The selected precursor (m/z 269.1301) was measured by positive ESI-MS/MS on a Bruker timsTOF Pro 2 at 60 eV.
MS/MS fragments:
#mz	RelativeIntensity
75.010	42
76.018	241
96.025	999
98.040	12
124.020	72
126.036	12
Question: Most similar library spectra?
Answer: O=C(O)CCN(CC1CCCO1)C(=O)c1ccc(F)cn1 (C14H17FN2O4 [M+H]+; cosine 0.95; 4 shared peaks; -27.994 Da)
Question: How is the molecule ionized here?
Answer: [M+H]+
Question: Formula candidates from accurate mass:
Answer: C13H17FN2O3 (+1.9 ppm), C16H16N2O2 (+6.1 ppm), C21H16 (-8.9 ppm); 20 CHNOPSFCl formulas within 10 ppm
Question: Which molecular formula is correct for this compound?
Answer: C13H17FN2O3
Question: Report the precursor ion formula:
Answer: C13H18FN2O3+
Question: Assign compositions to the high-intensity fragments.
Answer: 124.020 C6H3FNO+, 96.025 C5H3FN+, 76.018 C5H2N+
Question: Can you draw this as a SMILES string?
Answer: COCCC1COCCN1C(=O)c1cncc(F)c1
